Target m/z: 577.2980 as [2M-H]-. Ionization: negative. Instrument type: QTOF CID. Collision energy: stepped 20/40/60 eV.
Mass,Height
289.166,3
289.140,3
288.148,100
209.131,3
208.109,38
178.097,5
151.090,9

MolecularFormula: C14H19N5O2
Which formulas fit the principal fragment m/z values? 288.148 C14H18N5O2-; 208.109 C10H14N3O2-; 151.090 C8H11N2O-
Translate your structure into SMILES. CN(Cc1cc[nH]n1)C(=O)C1CCCOC1c1cn[nH]c1
Name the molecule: (2R,3R)-N-methyl-N-[(1H-pyrazol-3-yl)methyl]-2-(1H-pyrazol-4-yl)oxane-3-carboxamide
